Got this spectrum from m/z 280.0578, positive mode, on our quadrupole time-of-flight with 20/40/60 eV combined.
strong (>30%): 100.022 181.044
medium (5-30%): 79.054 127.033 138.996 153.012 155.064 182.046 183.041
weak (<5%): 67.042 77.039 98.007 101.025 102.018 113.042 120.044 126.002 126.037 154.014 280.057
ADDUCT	[M+H]+
NEUTRAL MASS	279.0500
FORMULA	C12H13N3OS2
RDBE	8
SMILES	O=C(Nc1ccsc1)Nc1nc2c(s1)CCCC2
